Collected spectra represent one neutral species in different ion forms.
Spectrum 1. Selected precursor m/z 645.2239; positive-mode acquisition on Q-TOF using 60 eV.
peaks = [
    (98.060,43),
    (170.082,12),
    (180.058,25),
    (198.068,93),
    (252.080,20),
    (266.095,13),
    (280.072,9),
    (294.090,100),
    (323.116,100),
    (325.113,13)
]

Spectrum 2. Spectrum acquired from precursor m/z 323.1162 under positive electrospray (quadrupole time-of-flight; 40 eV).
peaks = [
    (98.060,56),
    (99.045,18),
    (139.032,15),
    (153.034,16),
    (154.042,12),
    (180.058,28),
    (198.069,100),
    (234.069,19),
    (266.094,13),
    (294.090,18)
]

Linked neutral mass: 322.1083 from 645.2239 as [2M+H]+, 322.1089 from 323.1162 as [M+H]+
- Suggest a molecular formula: C16H19ClN2O3
- Formula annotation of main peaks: from the [M+H]+ precursor, 234.069 C13H13ClNO+; 198.069 C10H13ClNO+; 180.058 C10H11ClN+; 99.045 C5H7O2+; 98.060 C5H8NO+
- Report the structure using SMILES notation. O=C1CCC(C(=O)N2CCOC(c3ccc(Cl)cc3)C2)CN1
